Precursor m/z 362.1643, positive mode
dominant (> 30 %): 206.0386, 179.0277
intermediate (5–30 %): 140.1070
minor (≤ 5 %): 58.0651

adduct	[M+H]+
formula	C17H23N5O2S
fragments	206.0386 C9H8N3OS+, 140.1070 C8H14NO+, 58.0651 C3H8N+
smiles	CCc1csc(-n2cc(C(=O)N3CCC4OCCN(C)C4C3)cn2)n1
instrument	Orbitrap ID-X
collision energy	NCE 45%
